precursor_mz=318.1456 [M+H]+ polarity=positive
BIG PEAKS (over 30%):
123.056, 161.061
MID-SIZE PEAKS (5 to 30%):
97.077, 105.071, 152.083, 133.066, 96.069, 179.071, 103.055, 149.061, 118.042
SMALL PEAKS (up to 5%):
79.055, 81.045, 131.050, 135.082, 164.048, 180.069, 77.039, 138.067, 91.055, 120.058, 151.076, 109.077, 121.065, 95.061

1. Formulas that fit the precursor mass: C16H19N3O4 (+2.4 ppm), C16H19F4NO (-6.2 ppm), C12H25ClFNO5 (-7.0 ppm), C11H25F2N3OS2 (-7.5 ppm); 41 CHNOPSFCl formulas within 10 ppm
2. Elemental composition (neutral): C16H19N3O4
3. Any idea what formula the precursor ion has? C16H20N3O4+
4. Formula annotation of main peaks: 179.071 C10H11O3+; 161.061 C10H9O2+; 152.083 C7H10N3O+; 133.066 C9H9O+; 123.056 C6H7N2O+; 105.071 C8H9+; 97.077 C5H9N2+; 96.069 C5H8N2+
5. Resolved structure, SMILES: N(CCc1ccc(C(=O)O)cc1OC)C(=O)c1cc(C)nn1C
6. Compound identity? 4-{2-[(1,3-dimethyl-1H-pyrazol-5-yl)formamido]ethyl}-3-methoxybenzoic acid
7. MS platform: Bruker timsTOF Pro 2
8. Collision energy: 40 eV
9. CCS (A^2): 172.6
